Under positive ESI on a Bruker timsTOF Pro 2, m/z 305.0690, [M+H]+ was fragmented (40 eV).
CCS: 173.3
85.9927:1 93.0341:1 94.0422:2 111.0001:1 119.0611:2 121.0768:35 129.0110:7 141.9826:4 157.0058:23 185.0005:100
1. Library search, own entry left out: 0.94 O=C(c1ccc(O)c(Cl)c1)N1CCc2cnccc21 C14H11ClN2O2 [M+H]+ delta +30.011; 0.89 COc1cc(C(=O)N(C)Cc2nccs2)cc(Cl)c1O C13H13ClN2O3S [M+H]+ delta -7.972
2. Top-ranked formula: C15H13ClN2O3
3. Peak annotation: 185.0005 C8H6ClO3+; 157.0058 C7H6ClO2+; 121.0768 C7H9N2+
4. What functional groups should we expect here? amide; phenol; methoxy; benzene ring; pyridine; aryl chloride
5. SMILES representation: COc1cc(C(=O)N2CCc3cnccc32)cc(Cl)c1O
